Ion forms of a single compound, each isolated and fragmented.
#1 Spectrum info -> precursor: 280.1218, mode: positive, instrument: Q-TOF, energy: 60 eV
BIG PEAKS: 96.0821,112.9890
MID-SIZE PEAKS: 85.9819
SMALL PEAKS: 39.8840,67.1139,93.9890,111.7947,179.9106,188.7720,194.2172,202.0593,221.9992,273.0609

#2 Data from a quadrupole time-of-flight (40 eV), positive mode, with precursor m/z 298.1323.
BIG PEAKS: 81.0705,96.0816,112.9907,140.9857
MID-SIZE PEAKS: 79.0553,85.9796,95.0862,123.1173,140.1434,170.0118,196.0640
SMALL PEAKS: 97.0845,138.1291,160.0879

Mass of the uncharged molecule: 297.1251 from 280.1218 as [M+H-H2O]+; 297.1250 from 298.1323 as [M+H]+.
{"formula": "C14H20ClN3O2", "fragments": "from the [M+H]+ precursor, 170.0118 C6H5ClN3O+, 140.9857 C5H2ClN2O+, 112.9907 C4H2ClN2+, 96.0816 C6H10N+, 81.0705 C6H9+", "smiles": "CC(C)CC1(CO)CCCN1C(=O)c1ncncc1Cl"}
